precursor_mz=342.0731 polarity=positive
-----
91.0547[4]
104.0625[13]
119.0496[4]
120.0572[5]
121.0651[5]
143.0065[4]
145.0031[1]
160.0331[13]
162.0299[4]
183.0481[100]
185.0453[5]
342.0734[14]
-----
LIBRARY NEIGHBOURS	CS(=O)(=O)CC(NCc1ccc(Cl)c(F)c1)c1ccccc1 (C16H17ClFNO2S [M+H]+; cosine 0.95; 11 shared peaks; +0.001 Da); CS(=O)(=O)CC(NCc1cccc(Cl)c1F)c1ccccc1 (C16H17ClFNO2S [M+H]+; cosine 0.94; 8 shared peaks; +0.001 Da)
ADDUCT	[M+H]+
CANDIDATE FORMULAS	C16H17ClFNO2S (+1.7 ppm), C14H16NO7P (-1.8 ppm), C11H12ClN7O4 (+5.6 ppm), C9H18ClF2NO8 (-9.0 ppm); 97 CHNOPSFCl formulas within 10 ppm
FORMULA	C16H17ClFNO2S
PRECURSOR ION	C16H18ClFNO2S+
RDBE	8
GROUPS	sulfone, secondary amine, benzene ring, aryl fluoride, aryl chloride
SMILES	CS(=O)(=O)CC(NCc1cc(F)ccc1Cl)c1ccccc1
INSTRUMENT	Bruker timsTOF Pro 2
COLLISION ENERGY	20 eV
CCS	172.5
